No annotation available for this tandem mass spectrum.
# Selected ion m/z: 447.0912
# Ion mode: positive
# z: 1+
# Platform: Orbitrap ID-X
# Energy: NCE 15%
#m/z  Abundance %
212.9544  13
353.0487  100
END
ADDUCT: [M+H]+
FORMULA: C21H23BrN2O4
SMILES: COc1ccc(Br)c(C(=O)NCC2CCN(C(=O)Oc3ccccc3)CC2)c1
